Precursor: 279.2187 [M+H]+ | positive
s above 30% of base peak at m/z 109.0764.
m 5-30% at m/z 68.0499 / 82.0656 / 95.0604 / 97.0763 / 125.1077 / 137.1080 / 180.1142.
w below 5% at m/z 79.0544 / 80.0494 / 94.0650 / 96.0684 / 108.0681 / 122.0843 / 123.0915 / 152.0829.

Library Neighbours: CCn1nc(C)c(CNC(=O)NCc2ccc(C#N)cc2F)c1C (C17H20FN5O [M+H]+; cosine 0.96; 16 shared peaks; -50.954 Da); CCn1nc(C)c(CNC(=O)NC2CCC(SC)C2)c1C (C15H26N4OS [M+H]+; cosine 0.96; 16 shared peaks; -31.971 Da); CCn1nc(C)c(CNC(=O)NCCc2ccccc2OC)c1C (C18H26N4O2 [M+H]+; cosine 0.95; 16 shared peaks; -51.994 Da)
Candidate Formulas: C15H26N4O (+2.7 ppm), C13H31N2O2P (-3.2 ppm), C14H31ClN2O (-3.8 ppm), C8H23FN10 (+8.3 ppm), C12H30N4OS (-9.4 ppm); 7 CHNOPSFCl formulas within 10 ppm
Formula: C15H26N4O
Smiles: CCn1nc(C)c(CNC(=O)NC2(C(C)C)CC2)c1C
Name: 1-[(1-ethyl-3,5-dimethyl-1H-pyrazol-4-yl)methyl]-3-[1-(propan-2-yl)cyclopropyl]urea
Instrument: Bruker timsTOF Pro 2
Collision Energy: 60 eV
Ccs: 171.2
